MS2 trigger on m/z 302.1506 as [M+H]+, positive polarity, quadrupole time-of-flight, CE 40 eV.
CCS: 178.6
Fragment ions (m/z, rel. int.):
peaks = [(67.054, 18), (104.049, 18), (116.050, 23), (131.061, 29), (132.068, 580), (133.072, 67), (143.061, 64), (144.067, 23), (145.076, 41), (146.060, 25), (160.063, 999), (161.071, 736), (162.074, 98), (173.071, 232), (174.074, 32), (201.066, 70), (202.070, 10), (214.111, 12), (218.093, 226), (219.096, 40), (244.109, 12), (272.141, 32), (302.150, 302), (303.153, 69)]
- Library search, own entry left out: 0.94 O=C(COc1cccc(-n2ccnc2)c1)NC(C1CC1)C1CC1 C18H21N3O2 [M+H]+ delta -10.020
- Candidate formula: C16H19N3O3
- Which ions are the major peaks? 218.093 C11H12N3O2+; 173.071 C10H9N2O+; 161.071 C9H9N2O+; 160.063 C9H8N2O+; 132.068 C8H8N2+
- Elucidated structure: O=C(COc1cccc(-n2ccnc2)c1)NC1CCOCC1
- Give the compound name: 2-[3-(1H-imidazol-1-yl)phenoxy]-N-(oxan-4-yl)acetamide
